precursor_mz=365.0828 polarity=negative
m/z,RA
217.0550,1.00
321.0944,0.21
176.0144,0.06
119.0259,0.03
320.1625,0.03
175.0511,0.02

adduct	[M+HCOO]-
neutral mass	320.0844
candidate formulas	C16H12N6S (+0.6 ppm), C14H21ClO4S (-1.0 ppm), C13H10F2N6O2 (+4.0 ppm); 79 CHNOPSFCl formulas within 10 ppm
formula	C16H12N6S
fragments	321.0944 C16H13N6S-; 217.0550 C10H9N4S-
smiles	N#Cc1ccc(Sc2nnc(-c3ccncc3)n2C2CC2)nc1
instrument	Bruker timsTOF Pro 2
collision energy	20 eV
ccs	180.5
